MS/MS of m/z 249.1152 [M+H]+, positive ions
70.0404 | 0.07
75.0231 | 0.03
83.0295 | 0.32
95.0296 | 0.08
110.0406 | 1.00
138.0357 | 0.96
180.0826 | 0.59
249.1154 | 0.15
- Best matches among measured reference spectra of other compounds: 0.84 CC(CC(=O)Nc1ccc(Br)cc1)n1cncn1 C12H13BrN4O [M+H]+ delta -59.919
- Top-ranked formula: C12H13FN4O
- Identified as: N-(4-fluorophenyl)-3-(1H-1,2,4-triazol-1-yl)butanamide
- Proposed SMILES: CC(CC(=O)Nc1ccc(F)cc1)n1cncn1
- Which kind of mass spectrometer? Bruker timsTOF Pro 2
- Which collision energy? stepped 20/40/60 eV
- CCS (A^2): 160.2
